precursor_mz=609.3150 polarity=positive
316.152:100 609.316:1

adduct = [2M+Na]+
formula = C16H23NO4
instrument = Bruker timsTOF Pro 2
collision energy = 20 eV
ccs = 237.9
